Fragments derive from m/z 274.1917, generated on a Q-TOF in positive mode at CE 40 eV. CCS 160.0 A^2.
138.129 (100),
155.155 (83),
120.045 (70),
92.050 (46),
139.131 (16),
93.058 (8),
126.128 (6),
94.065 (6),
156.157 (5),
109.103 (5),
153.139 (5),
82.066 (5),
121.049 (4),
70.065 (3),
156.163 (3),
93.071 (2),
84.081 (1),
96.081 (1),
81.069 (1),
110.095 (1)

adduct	[M+H]+
formula	C16H23N3O
fragments	155.155 C9H19N2+; 138.129 C9H16N+; 120.045 C7H6NO+; 93.058 C6H7N+; 92.050 C6H6N+
diagnostic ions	70.065 = pyrrolinium (proline/pyrrolidine immonium)
smiles	O=C(Cc1cccnc1)N1CCC(C2CCNC2)CC1
